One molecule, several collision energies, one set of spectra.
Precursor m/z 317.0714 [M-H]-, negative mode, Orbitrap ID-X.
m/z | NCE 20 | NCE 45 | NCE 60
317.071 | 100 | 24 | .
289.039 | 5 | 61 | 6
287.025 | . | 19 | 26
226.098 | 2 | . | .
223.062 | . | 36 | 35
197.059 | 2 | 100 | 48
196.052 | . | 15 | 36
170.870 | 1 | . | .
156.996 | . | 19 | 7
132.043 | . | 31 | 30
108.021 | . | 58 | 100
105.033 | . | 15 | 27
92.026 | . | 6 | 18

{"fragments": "289.039 C12H9N4O3S-, 287.025 C12H7N4O3S-, 156.996 C6H5O3S-, 132.043 C6H4N4-", "formula": "C14H14N4O3S", "smiles": "N(c1cnc2ccnn2c1)S(=O)(=O)c1ccccc1OCC"}
